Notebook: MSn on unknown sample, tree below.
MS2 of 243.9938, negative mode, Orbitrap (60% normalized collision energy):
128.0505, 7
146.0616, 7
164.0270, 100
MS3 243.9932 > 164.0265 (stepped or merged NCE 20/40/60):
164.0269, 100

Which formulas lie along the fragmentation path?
C10H8Cl2NO2- -(CHClO2)-> C9H7ClN-
Precursor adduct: [M+Cl]-
Empirical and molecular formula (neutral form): C10H8ClNO2
Which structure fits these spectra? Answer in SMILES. O=C(O)Cc1cc2cc(Cl)ccc2[nH]1
